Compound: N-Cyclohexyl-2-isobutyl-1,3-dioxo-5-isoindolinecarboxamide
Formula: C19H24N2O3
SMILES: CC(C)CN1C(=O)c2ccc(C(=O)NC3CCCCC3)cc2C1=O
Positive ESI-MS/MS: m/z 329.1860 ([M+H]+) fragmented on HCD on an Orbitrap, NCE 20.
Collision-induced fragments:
HIGH at m/z 247.1076 [C13H15N2O3+] 329.1852 [C19H25N2O3+].
MID at m/z 203.1181 [C12H15N2O+].
LOW at m/z 84.0806 [C5H10N+].
